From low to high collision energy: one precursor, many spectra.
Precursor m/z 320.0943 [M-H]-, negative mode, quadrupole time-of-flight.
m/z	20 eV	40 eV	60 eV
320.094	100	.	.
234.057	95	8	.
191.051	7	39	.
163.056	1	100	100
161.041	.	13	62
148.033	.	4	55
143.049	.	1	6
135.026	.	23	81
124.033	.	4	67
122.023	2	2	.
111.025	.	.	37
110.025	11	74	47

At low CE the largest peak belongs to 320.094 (C16H15FNO5-); by high CE, 163.056 (C10H8FO-) is largest.
{"fragments": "234.057 C12H9FNO3-; 191.051 C11H8FO2-; 163.056 C10H8FO-; 161.041 C10H6FO-; 124.033 C7H5FO-; 111.025 C6H4FO-; 110.025 C5H4NO2-", "formula": "C16H16FNO5", "smiles": "O(Cc1ccc(C(=O)NC(C)CC(=O)O)o1)c1ccc(F)cc1"}
